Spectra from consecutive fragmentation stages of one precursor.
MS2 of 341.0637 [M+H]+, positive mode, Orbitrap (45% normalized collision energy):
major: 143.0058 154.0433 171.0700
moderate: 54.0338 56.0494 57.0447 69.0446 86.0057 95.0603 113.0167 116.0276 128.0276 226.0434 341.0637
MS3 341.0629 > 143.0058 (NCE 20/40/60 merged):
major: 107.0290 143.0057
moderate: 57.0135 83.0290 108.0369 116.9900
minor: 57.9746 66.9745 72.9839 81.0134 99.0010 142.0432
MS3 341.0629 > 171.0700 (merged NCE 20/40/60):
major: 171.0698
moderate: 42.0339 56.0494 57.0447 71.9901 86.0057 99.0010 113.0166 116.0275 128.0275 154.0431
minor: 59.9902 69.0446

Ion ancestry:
C14H15ClFN4OS+ -(C7H10N4OS)-> C7H5ClF+
C14H15ClFN4OS+ -(C8H4ClFO)-> C6H11N4S+
1. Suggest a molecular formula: C14H14ClFN4OS
2. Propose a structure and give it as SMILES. Cc1nnc(N2CC(NC(=O)Cc3c(F)cccc3Cl)C2)s1
